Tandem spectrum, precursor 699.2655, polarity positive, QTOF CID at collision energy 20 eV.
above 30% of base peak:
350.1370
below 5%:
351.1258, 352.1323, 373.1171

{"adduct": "[2M+H]+", "formula": "C17H15N7O2", "precursor_ion": "C34H31N14O4+", "fragments": "350.1370 C17H16N7O2+"}
